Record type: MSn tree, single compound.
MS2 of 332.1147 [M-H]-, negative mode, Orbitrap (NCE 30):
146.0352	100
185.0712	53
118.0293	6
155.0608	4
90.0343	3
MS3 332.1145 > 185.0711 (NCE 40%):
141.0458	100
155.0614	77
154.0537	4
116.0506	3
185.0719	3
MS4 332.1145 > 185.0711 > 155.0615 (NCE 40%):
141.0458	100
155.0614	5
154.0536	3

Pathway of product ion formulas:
C18H14N5O2- -(C7H5N3O)-> C11H9N2O- -(CH2O)-> C10H7N2-
Formula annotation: C18H15N5O2. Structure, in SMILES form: O=C(NCCn1nnc2ccccc2c1=O)c1c[nH]c2ccccc12.
